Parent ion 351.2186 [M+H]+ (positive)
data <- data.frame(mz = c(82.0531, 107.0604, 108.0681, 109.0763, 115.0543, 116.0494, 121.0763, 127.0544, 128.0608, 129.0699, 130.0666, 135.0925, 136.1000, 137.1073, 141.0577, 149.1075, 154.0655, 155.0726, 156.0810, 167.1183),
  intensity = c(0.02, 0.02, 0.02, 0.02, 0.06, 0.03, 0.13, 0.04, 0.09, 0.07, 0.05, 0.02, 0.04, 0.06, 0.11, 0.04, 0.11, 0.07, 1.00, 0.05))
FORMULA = C21H26N4O
PRECURSOR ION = C21H27N4O+
SMILES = CCn1ccnc1C1OCCC1CNCc1ccc2nc(C)ccc2c1
INSTRUMENT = Bruker timsTOF Pro 2
COLLISION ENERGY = 60 eV
CCS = 187.9
